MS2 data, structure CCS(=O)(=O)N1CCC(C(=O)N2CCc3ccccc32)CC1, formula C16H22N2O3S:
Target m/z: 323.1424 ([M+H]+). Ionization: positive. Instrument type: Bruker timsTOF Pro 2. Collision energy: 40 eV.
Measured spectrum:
short	124.024
medium	82.065 / 83.073 / 112.076 / 112.112 / 118.065 / 119.073 / 174.092
tall	84.081 / 120.081 / 122.027 / 176.075
Ion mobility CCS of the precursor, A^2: 172.5
